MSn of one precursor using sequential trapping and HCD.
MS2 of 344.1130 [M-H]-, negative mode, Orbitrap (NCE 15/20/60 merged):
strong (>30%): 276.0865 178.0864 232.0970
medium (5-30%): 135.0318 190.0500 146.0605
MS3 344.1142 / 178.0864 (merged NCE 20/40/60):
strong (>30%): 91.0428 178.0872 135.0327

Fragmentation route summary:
C18H18NO6-, minus C8H6O4 gives C10H12NO2-
What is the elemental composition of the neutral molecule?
C18H19NO6
What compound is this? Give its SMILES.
CCCOC(=O)c1ccc(NC(=O)C2C3C=CC(O3)C2C(=O)O)cc1
Which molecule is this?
3-{[4-(propoxycarbonyl)anilino]carbonyl}-7-oxabicyclo[2.2.1]hept-5-ene-2-carboxylic acid
